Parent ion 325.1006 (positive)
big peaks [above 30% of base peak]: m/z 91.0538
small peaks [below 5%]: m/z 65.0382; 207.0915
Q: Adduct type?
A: [M+H]+
Q: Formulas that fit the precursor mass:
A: C18H16N2O2S (+0.2 ppm), C12H22Cl2N4S (-2.8 ppm), C9H16F4N2O6 (-3.5 ppm), C9H17ClN6O5 (-4.8 ppm), C11H13FN8OS (+5.0 ppm); 38 CHNOPSFCl formulas within 5 ppm
Q: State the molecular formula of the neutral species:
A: C18H16N2O2S
Q: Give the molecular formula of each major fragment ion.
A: 91.0538 C7H7+
Q: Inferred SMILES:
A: O=C1OCCC1Sc1nc2ccccc2n1Cc1ccccc1
Q: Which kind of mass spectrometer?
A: Orbitrap ID-X
Q: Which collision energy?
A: NCE 60
